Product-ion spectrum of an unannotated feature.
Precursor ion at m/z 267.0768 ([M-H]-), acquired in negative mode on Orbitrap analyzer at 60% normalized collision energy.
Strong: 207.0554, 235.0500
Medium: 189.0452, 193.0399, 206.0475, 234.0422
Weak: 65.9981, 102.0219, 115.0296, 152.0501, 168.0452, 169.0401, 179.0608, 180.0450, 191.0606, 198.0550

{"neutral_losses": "CH4O (methanol) to 235.0500", "formula": "C15H12N2O3", "class": "Organoheterocyclic compounds > Isoquinolines and derivatives > Isoquinolones and derivatives", "smiles": "COC(=O)c1[nH]c(=O)c2ccccc2c1-c1ccc[nH]1"}
